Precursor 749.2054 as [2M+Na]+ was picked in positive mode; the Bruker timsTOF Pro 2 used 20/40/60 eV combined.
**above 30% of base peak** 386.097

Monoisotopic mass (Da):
363.1075
Empirical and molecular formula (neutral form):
C17H21N3O2S2
